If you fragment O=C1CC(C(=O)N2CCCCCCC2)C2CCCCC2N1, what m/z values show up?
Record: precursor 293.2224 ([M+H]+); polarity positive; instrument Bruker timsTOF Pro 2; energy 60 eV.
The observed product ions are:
#Product m/z;RA
67.0547;100
77.0391;36
79.0546;62
80.0499;21
81.0703;73
91.0546;56
93.0702;40
98.0970;32
106.0657;22
107.0855;16
108.0816;23
109.1018;38
114.1283;72
117.0703;18
118.0656;19
123.1048;16
124.1126;33
134.0969;60
136.0763;60
152.1074;41
CCS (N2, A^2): 171.0
